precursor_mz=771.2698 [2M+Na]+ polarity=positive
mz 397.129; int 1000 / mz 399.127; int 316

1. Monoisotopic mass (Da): 374.1397
2. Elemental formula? C20H23ClN2O3
3. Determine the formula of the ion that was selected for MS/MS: C40H46Cl2N4NaO6+
4. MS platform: Bruker timsTOF Pro 2
5. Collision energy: stepped 20/40/60 eV
6. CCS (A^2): 278.3
